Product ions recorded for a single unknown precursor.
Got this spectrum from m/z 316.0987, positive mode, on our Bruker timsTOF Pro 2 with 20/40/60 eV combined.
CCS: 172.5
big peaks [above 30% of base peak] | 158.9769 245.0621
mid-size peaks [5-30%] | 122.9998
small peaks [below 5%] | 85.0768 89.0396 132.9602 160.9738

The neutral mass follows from [M+H]+ as 316.0987 - 1.0073 = 315.0914 Da.
Formula: C14H19Cl2N3O, +2.9 ppm, RDBE 6 (one of 53 candidates at 10 ppm).
Identify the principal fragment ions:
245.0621 C11H15Cl2N2+, loss of C3H5NO
158.9769 C7H5Cl2+, loss of C7H15N3O
122.9998 C7H4Cl+, loss of C7H16ClN3O
85.0768 C4H9N2+, loss of C10H11Cl2NO
Q: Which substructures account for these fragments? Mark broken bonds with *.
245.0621 *N1CCN(Cc2ccc(Cl)c(Cl)c2)CC1
158.9769 *Cc1ccc(Cl)c(Cl)c1
85.0768 *N1CCN(*)CC1
The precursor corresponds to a C14H19Cl2N3O species with structure c1(Cl)cc(CN2CCN(C(=O)NCC)CC2)ccc1Cl.
